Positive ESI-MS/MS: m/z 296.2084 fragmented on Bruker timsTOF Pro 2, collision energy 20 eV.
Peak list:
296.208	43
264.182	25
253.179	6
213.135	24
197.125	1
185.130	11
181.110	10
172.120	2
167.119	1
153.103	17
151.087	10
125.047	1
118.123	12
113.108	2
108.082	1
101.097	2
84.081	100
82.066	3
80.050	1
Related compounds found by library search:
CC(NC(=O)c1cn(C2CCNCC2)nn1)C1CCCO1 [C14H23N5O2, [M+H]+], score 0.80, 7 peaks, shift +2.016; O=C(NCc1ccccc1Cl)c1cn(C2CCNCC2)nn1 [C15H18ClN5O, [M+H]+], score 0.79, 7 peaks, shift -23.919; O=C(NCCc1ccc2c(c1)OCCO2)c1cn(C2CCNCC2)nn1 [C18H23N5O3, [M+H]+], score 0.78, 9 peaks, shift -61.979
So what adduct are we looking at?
[M+H]+
Identify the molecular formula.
C14H25N5O2
Output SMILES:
COCC(NC(=O)c1cn(C2CCNCC2)nn1)C(C)C
